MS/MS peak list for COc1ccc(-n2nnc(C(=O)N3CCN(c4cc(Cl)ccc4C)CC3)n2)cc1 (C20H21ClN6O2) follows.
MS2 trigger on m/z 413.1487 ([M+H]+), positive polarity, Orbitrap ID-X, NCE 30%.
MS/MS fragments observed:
83.0600;16 (C4H7N2+)
122.0596;52
123.0674;100
135.0549;11
205.0525;10 (C11H10ClN2+)
207.0682;48 (C11H12ClN2+)
208.0759;11
209.0839;10 (C11H14ClN2+)
234.0791;31
237.0787;56 (C12H14ClN2O+)
250.0865;15
262.0739;42
